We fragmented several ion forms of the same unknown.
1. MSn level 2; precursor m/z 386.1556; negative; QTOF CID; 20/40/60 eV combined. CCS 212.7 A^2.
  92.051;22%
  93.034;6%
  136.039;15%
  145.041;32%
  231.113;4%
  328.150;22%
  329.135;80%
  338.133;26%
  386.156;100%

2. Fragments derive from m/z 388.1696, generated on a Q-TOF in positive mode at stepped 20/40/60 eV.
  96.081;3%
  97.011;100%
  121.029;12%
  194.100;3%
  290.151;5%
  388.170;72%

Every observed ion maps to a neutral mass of 387.1629 from 386.1556 as [M-H]-, 387.1623 from 388.1696 as [M+H]+.
formula	C20H25N3O3S
fragments	from the [M+H]+ precursor, 290.151 C15H20N3O3+, 194.100 C11H16NS+, 121.029 C7H5O2+, 97.011 C5H5S+, 96.081 C6H10N+
name	2-(carbamoylmethoxy)-N-({1-[(thiophen-2-yl)methyl]piperidin-4-yl}methyl)benzamide
smiles	C1CN(Cc2cccs2)CCC1CNC(=O)c1ccccc1OCC(N)=O
